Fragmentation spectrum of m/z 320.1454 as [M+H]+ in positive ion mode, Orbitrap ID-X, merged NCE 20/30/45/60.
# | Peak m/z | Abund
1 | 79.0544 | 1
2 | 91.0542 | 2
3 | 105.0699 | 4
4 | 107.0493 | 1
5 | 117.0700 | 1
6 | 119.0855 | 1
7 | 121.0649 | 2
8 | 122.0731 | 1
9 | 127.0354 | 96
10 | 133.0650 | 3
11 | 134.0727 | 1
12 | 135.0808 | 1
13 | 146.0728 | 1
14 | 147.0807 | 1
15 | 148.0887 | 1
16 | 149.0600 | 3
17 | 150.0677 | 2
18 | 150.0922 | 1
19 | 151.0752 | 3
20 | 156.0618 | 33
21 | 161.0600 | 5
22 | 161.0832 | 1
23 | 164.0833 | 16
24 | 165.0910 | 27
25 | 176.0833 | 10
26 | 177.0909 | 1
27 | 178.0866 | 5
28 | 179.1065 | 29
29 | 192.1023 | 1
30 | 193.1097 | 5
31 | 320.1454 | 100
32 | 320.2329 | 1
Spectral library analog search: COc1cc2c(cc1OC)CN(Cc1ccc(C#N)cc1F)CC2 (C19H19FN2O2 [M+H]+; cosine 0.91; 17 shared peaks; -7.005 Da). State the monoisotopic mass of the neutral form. 319.1384. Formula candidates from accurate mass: C18H19F2NO2 (-0.8 ppm), C13H20ClF2N5 (+1.9 ppm), C11H19F2N7S (-3.0 ppm); 21 CHNOPSFCl formulas within 5 ppm. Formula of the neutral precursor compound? C18H19F2NO2. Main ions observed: 193.1097 C11H15NO2+, 179.1065 C11H15O2+, 176.0833 C11H12O2+, 165.0910 C10H13O2+, 164.0833 C10H12O2+, 161.0600 C10H9O2+, 156.0618 C8H8F2N+, 127.0354 C7H5F2+. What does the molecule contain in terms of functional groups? methoxy, tertiary amine, benzene ring, aryl fluoride. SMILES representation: COc1cc2c(cc1OC)CN(Cc1cc(F)cc(F)c1)CC2.
